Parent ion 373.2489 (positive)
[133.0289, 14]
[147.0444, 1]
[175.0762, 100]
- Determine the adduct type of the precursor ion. [M+H]+
- Which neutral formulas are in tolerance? C22H32N2O3 (+0.9 ppm), C15H32N8OS (-1.0 ppm), C21H37ClO3 (-4.0 ppm), C18H28N8O (+8.1 ppm), C19H36N2O3S (-8.2 ppm); 31 CHNOPSFCl formulas within 10 ppm
- Which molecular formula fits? C22H32N2O3
- Which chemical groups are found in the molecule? amide; benzene ring; piperazine
- Which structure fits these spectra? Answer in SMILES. CC1CN(C(=O)C(C)(C)C)CC(C)N1C(=O)c1cccc2c1OCC2(C)C
- Instrument: Bruker timsTOF Pro 2
- Energy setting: 40 eV
- CCS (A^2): 195.0
